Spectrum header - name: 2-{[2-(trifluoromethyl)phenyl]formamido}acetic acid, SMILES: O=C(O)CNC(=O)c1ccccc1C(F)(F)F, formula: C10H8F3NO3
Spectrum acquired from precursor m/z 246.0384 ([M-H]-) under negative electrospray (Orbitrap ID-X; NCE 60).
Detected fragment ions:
strong (>30%): 41.998 [CNO-] 65.998 [C3NO-] 68.995 [CF3-] 145.027 [C7H4F3-] 162.036 [C9H5FNO-]
medium (5-30%): 114.035 [C8H4N-] 134.041 142.030 [C9H4NO-]
